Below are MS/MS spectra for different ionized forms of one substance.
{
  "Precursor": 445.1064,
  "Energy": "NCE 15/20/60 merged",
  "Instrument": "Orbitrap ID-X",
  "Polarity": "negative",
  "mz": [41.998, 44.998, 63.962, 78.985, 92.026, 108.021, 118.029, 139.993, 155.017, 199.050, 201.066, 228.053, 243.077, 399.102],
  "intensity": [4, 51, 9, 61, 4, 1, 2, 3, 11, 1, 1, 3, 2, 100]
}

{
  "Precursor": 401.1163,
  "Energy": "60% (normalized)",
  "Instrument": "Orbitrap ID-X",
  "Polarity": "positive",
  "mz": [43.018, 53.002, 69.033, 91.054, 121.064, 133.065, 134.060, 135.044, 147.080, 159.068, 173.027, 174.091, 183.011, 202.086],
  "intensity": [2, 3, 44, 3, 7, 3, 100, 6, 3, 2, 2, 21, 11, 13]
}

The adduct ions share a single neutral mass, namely 400.1082 from 445.1064 as [M+HCOO]-, 400.1090 from 401.1163 as [M+H]+.
1. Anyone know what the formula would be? C20H20N2O5S
2. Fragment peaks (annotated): from the [M+H]+ precursor, 202.086 C12H12NO2+; 183.011 C8H7O3S+; 174.091 C11H12NO+; 134.060 C8H8NO+; 53.002 C3HO+
3. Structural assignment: COc1ccc(-c2nc(CCNC(=O)c3cccc(S(C)(=O)=O)c3)co2)cc1
